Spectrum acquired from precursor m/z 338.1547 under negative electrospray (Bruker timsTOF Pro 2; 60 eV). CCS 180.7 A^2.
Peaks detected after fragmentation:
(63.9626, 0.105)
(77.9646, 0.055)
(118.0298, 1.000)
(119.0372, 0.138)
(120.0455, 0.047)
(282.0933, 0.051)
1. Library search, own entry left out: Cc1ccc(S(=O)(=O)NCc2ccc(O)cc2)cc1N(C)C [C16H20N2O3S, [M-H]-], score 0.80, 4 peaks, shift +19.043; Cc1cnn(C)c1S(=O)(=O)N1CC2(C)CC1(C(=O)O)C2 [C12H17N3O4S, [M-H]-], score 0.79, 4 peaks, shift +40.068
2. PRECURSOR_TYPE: [M-H]-
3. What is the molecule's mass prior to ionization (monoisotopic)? 339.1617
4. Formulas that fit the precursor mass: C16H25N3O3S (+0.9 ppm), C9H19F6N7 (+4.0 ppm), C18H26ClNO3 (+5.5 ppm), C17H26NO4P (+6.0 ppm), C13H27Cl2N5O (+8.0 ppm); 40 CHNOPSFCl formulas within 10 ppm
5. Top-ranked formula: C16H25N3O3S
6. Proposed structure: N1(C)CCN(S(=O)(=O)NC(c2ccc(OC)cc2)C2CC2)CC1
7. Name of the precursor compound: N-[cyclopropyl(4-methoxyphenyl)methyl]-4-methylpiperazine-1-sulfonamide
